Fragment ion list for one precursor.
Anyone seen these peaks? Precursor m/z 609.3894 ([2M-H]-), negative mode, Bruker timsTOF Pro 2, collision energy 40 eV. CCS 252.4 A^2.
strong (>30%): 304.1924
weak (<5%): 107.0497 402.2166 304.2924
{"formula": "C18H27NO3", "smiles": "C(C)(C)(C)C1OCCCC1CNC(=O)Cc1ccccc1O"}
